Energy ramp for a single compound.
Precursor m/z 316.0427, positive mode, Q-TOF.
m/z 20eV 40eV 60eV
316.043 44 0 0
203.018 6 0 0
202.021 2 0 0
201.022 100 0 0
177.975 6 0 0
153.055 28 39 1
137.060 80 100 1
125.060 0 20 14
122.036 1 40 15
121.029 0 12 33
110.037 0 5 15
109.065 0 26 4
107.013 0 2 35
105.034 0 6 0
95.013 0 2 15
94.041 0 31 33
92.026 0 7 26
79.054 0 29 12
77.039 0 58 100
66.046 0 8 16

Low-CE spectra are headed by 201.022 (C8H9O4S+); high-CE spectra are headed by 77.039 (C6H5+).
Adduct	[M+H]+
Fragments	201.022 C8H9O4S+; 137.060 C8H9O2+; 125.060 C7H9O2+; 121.029 C7H5O2+; 109.065 C7H9O+; 79.054 C6H7+; 77.039 C6H5+
Formula	C11H13N3O4S2
Smiles	COc1ccc(S(=O)(=O)Nc2nnc(C)s2)cc1OC
